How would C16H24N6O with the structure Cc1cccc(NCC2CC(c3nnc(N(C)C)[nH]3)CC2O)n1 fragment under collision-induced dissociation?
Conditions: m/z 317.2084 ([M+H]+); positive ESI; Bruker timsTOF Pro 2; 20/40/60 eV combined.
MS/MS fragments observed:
[77.039, 2%](C6H5+) [92.050, 15%](C6H6N+) [94.066, 3%](C6H8N+)
[109.077, 6%](C6H9N2+) [121.077, 36%](C7H9N2+) [125.083, 3%](C5H9N4+)
[147.080, 2%] [148.075, 2%](C9H10NO+) [161.083, 4%](C8H9N4+)
[163.099, 35%](C8H11N4+) [175.098, 18%](C9H11N4+) [176.106, 12%]
[179.130, 10%](C9H15N4+) [189.114, 2%](C10H13N4+) [191.130, 100%](C10H15N4+)
[299.199, 27%](C16H23N6+) [317.209, 99%](C16H25N6O+)
